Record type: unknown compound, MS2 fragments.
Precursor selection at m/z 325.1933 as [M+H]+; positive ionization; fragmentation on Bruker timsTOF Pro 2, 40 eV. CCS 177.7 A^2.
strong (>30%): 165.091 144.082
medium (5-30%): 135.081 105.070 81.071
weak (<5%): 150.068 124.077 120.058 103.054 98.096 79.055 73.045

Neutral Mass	324.1849
Precursor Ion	C17H26FN2O3+
Formula	C17H25FN2O3
Smiles	COc1ccc(C(C)NC(=O)N2CCCC(C)(F)C2)c(OC)c1
Name	N-[(1R)-1-(2,4-dimethoxyphenyl)ethyl]-3-fluoro-3-methylpiperidine-1-carboxamide
